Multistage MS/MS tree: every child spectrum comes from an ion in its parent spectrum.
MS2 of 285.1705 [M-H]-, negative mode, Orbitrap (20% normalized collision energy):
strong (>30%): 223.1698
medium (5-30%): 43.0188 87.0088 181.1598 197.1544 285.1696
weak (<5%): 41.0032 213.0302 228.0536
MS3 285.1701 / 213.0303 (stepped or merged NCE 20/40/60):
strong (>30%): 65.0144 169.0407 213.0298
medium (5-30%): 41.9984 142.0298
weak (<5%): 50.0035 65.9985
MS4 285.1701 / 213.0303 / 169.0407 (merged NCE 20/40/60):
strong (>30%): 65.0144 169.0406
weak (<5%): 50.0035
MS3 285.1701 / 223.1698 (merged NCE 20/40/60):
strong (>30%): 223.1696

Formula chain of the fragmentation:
C15H25O5-, minus CH2O3 gives C14H23O2-
{"formula": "C15H26O5", "smiles": "C=CCCCCCCCCC(C(=O)O)C(O)CC(=O)O", "name": "2-Dec-9-enyl-3-hydroxypentanedioic acid"}
